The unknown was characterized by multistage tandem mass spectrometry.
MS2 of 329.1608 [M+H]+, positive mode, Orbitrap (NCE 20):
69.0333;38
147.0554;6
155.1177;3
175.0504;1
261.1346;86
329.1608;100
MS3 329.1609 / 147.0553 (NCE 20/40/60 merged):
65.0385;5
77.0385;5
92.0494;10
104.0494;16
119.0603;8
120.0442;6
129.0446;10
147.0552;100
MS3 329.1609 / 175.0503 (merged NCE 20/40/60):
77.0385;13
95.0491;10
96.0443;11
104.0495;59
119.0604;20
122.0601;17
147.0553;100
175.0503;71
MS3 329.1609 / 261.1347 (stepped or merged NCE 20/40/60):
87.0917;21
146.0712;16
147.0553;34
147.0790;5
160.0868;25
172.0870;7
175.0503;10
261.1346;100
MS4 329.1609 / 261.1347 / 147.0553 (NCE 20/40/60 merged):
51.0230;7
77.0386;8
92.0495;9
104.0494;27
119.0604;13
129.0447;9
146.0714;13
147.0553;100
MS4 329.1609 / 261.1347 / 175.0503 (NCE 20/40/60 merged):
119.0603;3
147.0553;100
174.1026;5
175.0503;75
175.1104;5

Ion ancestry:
C17H21N4O3+, minus C9H14N2O2 gives C8H7N2O+
C17H21N4O3+, minus C8H14N2O gives C9H7N2O2+
C17H21N4O3+, minus C4H4O gives C13H17N4O2+, minus C5H10N2O gives C8H7N2O+
C17H21N4O3+, minus C4H4O gives C13H17N4O2+, minus C4H10N2 gives C9H7N2O2+
- Molecular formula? C17H20N4O3
- Resolved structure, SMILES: O=C1CC(C(=O)N2CCN(C(=O)C3CC3)CC2)c2cccnc2N1
